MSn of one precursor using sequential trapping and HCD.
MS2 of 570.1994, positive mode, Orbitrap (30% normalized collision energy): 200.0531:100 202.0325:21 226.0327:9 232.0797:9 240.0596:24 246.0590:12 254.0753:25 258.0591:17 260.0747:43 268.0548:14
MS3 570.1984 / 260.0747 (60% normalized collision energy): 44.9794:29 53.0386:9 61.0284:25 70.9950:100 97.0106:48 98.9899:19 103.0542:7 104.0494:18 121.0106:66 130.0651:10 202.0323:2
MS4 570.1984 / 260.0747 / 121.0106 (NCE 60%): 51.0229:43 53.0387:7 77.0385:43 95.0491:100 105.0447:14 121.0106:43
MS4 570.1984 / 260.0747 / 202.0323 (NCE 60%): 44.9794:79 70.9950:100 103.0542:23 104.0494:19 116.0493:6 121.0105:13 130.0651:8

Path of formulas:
C31H32N5O2S2+, minus C17H18N4S gives C14H14NO2S+, minus C3H6O gives C11H8NOS+
Ion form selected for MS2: [M+H]+. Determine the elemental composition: C31H31N5O2S2. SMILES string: COCCCc1sc(-c2ccccc2)nc1C(=O)Nc1ccccc1-c1nc2cc(CN3CCCC3)cnc2s1.
